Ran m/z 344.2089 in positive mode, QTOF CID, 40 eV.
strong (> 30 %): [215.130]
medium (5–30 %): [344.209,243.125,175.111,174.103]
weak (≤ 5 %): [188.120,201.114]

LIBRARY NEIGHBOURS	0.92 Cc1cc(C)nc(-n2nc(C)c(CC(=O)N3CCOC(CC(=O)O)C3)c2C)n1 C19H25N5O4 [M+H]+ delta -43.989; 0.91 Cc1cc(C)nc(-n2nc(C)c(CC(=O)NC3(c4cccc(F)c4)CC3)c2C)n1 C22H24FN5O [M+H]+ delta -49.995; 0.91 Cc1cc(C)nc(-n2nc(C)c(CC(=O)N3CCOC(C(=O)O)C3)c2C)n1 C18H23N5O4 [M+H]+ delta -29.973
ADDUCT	[M+H]+
NEUTRAL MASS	343.2008
FORMULA	C18H25N5O2
FRAGMENTS	243.125 C13H15N4O+; 215.130 C12H15N4+; 188.120 C11H14N3+; 174.103 C10H12N3+
SMILES	C(=O)(Cc1c(C)nn(-c2nc(C)cc(C)n2)c1C)N1CCOCC1C
